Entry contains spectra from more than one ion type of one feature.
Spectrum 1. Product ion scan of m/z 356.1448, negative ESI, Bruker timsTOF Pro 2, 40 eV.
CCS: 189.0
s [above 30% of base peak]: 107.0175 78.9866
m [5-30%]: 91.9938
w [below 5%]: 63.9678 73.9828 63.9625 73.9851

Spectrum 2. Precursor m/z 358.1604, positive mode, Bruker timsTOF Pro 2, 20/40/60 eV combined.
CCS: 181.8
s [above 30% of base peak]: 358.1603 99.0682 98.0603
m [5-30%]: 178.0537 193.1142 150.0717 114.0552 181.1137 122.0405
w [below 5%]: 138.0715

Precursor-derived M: 357.1521 from 356.1448 as [M-H]-, 357.1531 from 358.1604 as [M+H]+.
What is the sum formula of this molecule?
C16H24FN3O3S
Which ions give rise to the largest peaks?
from the [M-H]- precursor, 107.0175 C3H7O2S-, 78.9866 CH3O2S-
Canonical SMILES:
CC(C(=O)NCCN1CCN(c2ccc(F)cc2)CC1)S(C)(=O)=O
